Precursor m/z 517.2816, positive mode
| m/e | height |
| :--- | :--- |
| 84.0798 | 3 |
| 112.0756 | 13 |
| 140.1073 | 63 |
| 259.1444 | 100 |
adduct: [2M+H]+
formula: C15H18N2O2
diagnostic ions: 84.0798 = tetrahydropyridinium (piperidine type)
smiles: N#Cc1cccc(OCCCN2CCCCC2=O)c1
name: 3-[3-(2-oxopiperidin-1-yl)propoxy]benzonitrile
instrument: Bruker timsTOF Pro 2
collision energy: 40 eV
ccs: 214.3
